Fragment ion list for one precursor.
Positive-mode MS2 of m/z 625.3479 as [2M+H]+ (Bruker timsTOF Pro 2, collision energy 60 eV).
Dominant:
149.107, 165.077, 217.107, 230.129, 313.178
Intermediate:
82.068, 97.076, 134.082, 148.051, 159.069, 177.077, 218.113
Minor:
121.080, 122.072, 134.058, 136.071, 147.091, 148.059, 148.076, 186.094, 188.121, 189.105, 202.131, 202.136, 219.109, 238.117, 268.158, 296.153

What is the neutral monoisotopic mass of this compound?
312.1699
Write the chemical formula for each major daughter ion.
313.178 C16H21N6O+; 217.107 C11H13N4O+; 177.077 C8H9N4O+; 165.077 C7H9N4O+; 149.107 C9H13N2+; 148.051 C7H6N3O+; 134.082 C8H10N2+; 97.076 C5H9N2+
Ion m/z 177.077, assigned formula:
C8H9N4O+
Which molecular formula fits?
C16H20N6O
2D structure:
Cn1nccc1C1CCCCN1Cc1cc(=O)n2nccc2[nH]1
